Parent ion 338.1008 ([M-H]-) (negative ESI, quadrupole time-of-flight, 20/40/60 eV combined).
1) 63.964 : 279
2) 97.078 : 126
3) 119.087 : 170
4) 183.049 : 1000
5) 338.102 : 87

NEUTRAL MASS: 339.1075
FORMULA: C15H21N3O2S2
FRAGMENTS: 183.049 C9H11O2S-, 119.087 C9H11-, 63.964 O2S-
SMILES: Cc1cccc(C)c1CS(=O)(=O)c1nnc(NCC(C)C)s1
